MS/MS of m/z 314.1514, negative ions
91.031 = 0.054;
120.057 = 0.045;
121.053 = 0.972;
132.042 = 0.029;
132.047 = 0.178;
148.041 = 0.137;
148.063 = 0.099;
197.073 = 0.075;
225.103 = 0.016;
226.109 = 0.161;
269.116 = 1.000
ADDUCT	[M-H]-
CANDIDATE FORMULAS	C17H21N3O3 (+1.2 ppm), C14H28ClF2NS (-3.9 ppm), C15H18FN7 (-6.6 ppm); 34 CHNOPSFCl formulas within 10 ppm
FORMULA	C17H21N3O3
SMILES	Cc1cc(NC(=O)c2[nH]nc3c2CCCC3)ccc1OCCO
INSTRUMENT	Bruker timsTOF Pro 2
COLLISION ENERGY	40 eV
CCS	197.7
